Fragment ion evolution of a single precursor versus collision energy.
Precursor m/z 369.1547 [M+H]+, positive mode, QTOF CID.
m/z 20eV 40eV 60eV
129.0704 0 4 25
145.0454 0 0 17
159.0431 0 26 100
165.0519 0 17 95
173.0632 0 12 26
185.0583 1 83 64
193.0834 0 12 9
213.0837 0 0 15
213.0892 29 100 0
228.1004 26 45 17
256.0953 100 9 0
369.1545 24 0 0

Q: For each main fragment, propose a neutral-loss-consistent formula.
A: 256.0953 C13H13F3NO+; 228.1004 C12H13F3N+; 213.0892 C12H12F3+; 185.0583 C10H8F3+; 129.0704 C10H9+
Q: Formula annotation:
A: C17H19F3N4O2
Q: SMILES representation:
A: Cc1nonc1CNC(=O)N1CCC(C)(c2ccc(C(F)(F)F)cc2)C1
